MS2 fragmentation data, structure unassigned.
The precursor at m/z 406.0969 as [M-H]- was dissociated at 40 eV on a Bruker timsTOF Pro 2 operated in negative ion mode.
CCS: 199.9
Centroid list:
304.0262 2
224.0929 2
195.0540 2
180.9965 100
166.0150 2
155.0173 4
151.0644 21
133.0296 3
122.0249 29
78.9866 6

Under [M-H]-, neutral M equals 406.0969 + 1.0073 = 407.1042 Da.
Taking C19H21NO7S from the 179 candidates at 10 ppm (+0.7 ppm error, RDBE 10).
Fragment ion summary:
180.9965 C8H5O3S-, loss of C11H15NO4
155.0173 C7H7O2S-, loss of C12H13NO5
151.0644 C8H9NO2-, loss of C11H11O5S
133.0296 C8H5O2-, loss of C11H15NO5S
78.9866 CH3O2S-, loss of C18H17NO5
Identification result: 4,5-diethoxy-2-(2-methanesulfonylbenzamido)benzoic acid (C19H21NO7S) with SMILES c1(OCC)cc(C(=O)O)c(NC(=O)c2ccccc2S(C)(=O)=O)cc1OCC.
